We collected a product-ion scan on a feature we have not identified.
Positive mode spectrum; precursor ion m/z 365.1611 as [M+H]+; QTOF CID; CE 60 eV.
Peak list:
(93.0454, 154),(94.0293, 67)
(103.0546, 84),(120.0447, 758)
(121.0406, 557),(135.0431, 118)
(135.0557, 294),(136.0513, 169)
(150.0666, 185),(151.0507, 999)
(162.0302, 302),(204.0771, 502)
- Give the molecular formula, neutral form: C20H20N4O3
- Structure, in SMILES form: COc1cnccc1-c1noc(C2CCC(=O)N(C)C2c2ccccc2)n1
- Chemical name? 5-[3-(3-methoxypyridin-4-yl)-1,2,4-oxadiazol-5-yl]-1-methyl-6-phenylpiperidin-2-one
